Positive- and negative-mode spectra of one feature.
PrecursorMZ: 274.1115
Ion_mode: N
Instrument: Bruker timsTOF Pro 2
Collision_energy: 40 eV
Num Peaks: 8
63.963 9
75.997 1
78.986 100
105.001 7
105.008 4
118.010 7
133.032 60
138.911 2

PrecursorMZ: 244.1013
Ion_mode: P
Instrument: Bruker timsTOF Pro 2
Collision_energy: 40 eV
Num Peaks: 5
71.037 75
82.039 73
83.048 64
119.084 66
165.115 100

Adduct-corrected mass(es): 275.1188 from 274.1115 as [M-H]-; 275.1202 from 244.1013 as [M+H-CH3OH]+.
FORMULA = C12H21NO4S
FRAGMENTS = from the [M-H]- precursor, 133.032 C5H9O2S-, 118.010 C4H6O2S-, 105.001 C3H5O2S-, 78.986 CH3O2S-, 63.963 O2S-
SMILES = COC1CCCC1NC(=O)C1(S(C)(=O)=O)CCC1
